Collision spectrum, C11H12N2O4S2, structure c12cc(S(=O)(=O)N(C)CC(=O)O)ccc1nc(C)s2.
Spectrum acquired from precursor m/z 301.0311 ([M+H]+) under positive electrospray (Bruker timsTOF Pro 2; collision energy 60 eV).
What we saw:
#m/z | abundance [%] | Annotation
68.979 | 3 | 
81.987 | 3 | 
104.049 | 4 | 
108.003 | 24 | 
116.050 | 3 | 
117.057 | 5 | 
121.012 | 5 | 
148.022 | 18 | C8H6NS+
149.030 | 100 | C8H7NS+
151.026 | 6 | 
